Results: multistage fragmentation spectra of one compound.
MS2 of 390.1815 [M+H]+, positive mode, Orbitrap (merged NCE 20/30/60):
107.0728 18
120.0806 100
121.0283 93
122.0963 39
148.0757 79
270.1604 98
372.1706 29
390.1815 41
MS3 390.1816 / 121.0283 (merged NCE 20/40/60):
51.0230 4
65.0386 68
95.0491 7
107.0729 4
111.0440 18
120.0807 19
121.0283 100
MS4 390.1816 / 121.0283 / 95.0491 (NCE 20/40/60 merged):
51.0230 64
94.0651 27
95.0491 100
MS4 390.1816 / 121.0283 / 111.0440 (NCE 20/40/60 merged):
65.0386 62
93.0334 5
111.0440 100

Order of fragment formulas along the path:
C23H24N3O3+, minus C16H19N3O gives C7H5O2+
FORMULA	C23H23N3O3
SMILES	N(C(=O)c1ccc(O)cc1)c1cc(NC(=O)c2cccc(N(C)C)c2)ccc1C
